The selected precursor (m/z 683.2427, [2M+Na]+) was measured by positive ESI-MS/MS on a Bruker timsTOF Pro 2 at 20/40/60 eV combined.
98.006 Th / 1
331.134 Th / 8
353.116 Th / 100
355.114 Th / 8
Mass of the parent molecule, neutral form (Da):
330.1263
Which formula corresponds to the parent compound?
C15H18N6OS
Which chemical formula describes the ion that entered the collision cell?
C30H36N12NaO2S2+
SMILES:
CN(Cc1nccs1)C(=O)c1cc(C(C)(C)C)n2ncnc2n1
